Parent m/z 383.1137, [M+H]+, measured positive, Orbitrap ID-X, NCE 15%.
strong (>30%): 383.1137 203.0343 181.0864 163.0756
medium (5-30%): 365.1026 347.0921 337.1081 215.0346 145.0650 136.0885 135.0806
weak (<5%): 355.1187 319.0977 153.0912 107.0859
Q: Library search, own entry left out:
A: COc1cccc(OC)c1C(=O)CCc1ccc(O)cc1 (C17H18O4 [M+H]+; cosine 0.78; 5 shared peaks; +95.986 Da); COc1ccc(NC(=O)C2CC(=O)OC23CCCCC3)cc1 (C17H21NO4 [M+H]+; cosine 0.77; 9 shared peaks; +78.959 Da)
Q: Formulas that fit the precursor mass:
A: C18H18F3N2O2P (+1.6 ppm), C15H20ClN6O2P (-2.5 ppm), C17H14F4N4O2 (+3.0 ppm), C21H18O7 (+3.1 ppm), C12H20F5N2O4P (-4.3 ppm); 77 CHNOPSFCl formulas within 5 ppm
Q: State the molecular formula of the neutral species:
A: C21H18O7
Q: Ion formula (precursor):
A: C21H19O7+
Q: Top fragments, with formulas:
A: 365.1026 C21H17O6+, 203.0343 C11H7O4+, 181.0864 C10H13O3+, 163.0756 C10H11O2+, 135.0806 C9H11O+
Q: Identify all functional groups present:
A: lactone, benzene ring, furan, epoxide
Q: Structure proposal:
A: CC1=CC(CC2(C)OC2COc2c3occc3cc3ccc(=O)oc23)OC1=O
Q: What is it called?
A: 2',3'-Epoxyindicolactone
